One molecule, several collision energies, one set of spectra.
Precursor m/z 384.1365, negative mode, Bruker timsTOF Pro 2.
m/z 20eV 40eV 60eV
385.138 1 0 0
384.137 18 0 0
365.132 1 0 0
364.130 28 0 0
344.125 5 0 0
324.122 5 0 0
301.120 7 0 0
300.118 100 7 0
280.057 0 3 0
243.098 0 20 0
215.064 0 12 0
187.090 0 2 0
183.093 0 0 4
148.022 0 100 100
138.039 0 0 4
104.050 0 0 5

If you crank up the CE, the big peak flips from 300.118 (C16H18N3OS-) to 148.022 (C8H6NS-).
1. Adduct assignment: [M-H]-
2. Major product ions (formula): 364.130 C18H20F2N3OS-, 300.118 C16H18N3OS-, 215.064 C12H11N2S-, 148.022 C8H6NS-
3. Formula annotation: C18H22F3N3OS
4. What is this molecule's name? 3,3,3-trifluoro-N-({1-[(5-methyl-1,3-benzothiazol-2-yl)methyl]piperidin-3-yl}methyl)propanamide
5. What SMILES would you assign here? Cc1ccc2sc(CN3CCCC(CNC(=O)CC(F)(F)F)C3)nc2c1
